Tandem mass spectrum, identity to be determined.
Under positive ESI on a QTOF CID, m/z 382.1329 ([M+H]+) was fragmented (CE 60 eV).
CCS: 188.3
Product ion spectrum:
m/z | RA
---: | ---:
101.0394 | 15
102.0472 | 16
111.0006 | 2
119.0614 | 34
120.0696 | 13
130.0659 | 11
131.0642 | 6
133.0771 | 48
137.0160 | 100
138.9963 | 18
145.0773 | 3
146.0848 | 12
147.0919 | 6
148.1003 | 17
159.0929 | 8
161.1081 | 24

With [M+H]+ as the ion type, we get M = 382.1329 - 1.0073 = 381.1256.
Of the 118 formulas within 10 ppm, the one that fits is C21H20ClN3O2 (+3.2 ppm, RDBE 13).
Consistent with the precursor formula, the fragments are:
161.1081 C10H13N2+, loss of C11H8ClNO2
148.1003 C9H12N2+, loss of C12H9ClNO2
147.0919 C9H11N2+, loss of C12H10ClNO2
130.0659 C9H8N+, loss of C12H13ClN2O2
102.0472 C8H6+, loss of C13H15ClN3O2
101.0394 C8H5+, loss of C13H16ClN3O2
Compound: 1-(5-{[5-(2-chlorophenyl)-1,3-oxazol-2-yl]methyl}-2,3,4,5-tetrahydro-1H-1,5-benzodiazepin-1-yl)ethan-1-one. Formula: C21H20ClN3O2. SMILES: CC(=O)N1CCCN(Cc2ncc(-c3ccccc3Cl)o2)c2ccccc21.
